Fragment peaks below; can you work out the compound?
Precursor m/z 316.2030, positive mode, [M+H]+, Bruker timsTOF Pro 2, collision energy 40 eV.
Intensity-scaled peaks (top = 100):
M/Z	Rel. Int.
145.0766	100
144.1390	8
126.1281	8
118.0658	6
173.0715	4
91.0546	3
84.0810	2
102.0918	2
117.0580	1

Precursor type [M+H]+; M(neutral) = 316.2030 - 1.0073 = 315.1957 Da.
Within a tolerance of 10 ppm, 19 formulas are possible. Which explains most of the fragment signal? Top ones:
C9H27FN7O2P +3.0 ppm, 19%
C18H25N3O2 +3.3 ppm, 100%
C8H23F2N9O2 +4.6 ppm, 18%
C11H22FN9O +8.2 ppm, 22%
Given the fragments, C18H25N3O2 is the most plausible formula (+3.3 ppm; RDBE 8).
Taking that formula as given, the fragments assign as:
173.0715 C10H9N2O+, loss of C8H17NO
145.0766 C9H9N2+, loss of C9H17NO2
144.1390 C8H18NO+, loss of C10H8N2O
126.1281 C8H16N+, loss of C10H10N2O2
118.0658 C8H8N+, loss of C10H18N2O2
Interpreted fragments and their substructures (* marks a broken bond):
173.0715 *C(=O)Cc1nn(C)c2ccccc12
145.0766 *Cc1nn(C)c2ccccc12
144.1390 *N1CC(CC)OC(CC)C1
The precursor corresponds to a C18H25N3O2 species with structure C(C)C1CN(C(=O)Cc2nn(C)c3ccccc23)CC(CC)O1.
